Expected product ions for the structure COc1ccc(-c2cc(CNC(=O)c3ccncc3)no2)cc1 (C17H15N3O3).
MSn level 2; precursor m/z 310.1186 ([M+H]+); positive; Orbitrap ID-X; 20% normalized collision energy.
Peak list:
# ProductMz  height  Annotation
106.0281  49  C6H4NO+
135.0436  20
135.0546  128  C7H7N2O+
264.1129  21  C16H14N3O+
310.1185  1000  C17H16N3O3+
